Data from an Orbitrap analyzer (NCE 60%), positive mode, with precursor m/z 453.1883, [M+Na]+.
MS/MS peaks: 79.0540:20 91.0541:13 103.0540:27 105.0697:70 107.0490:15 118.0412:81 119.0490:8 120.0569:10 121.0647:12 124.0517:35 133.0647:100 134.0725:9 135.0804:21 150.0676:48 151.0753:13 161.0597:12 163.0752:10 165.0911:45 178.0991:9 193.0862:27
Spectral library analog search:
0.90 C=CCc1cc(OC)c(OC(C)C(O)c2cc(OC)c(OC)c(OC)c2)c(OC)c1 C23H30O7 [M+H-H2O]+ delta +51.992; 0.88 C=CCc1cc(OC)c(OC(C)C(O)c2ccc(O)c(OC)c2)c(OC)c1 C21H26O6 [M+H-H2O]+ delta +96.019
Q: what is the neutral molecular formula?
C24H30O7
Where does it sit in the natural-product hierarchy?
Shikimates and Phenylpropanoids / Lignans
Library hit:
Maceneolignan H
In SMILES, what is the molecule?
O(C)c1cc(CC=C)cc(OC)c1OC(C)C(OC(C)=O)c1ccc(OC)c(OC)c1
